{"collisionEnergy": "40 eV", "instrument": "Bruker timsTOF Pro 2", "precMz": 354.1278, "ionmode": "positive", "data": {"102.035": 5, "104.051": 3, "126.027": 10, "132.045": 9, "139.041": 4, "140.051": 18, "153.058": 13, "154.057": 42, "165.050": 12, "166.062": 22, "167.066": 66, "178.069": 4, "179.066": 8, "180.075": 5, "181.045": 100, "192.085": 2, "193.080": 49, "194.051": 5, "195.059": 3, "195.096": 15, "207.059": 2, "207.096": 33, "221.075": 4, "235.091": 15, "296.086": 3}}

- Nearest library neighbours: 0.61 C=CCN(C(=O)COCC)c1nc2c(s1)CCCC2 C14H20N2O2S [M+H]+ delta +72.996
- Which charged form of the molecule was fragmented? [M+H]+
- Possible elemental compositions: C8H22ClF2N7O2S (-2.0 ppm), C19H19N3O2S (+2.1 ppm), C11H23F4N3OS2 (-3.8 ppm), C21H17F2NO2 (-6.3 ppm), C8H16F5N7O3 (-8.4 ppm); 80 CHNOPSFCl formulas within 10 ppm
- Chemical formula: C19H19N3O2S
- Give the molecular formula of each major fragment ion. 207.096 C11H15N2S+; 193.080 C10H13N2S+; 181.045 C8H9N2OS+; 167.066 C8H11N2S+; 154.057 C7H10N2S+
- SMILES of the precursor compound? C=CCN(C(=O)COc1ccc(C#N)cc1)c1nc2c(s1)CCCC2
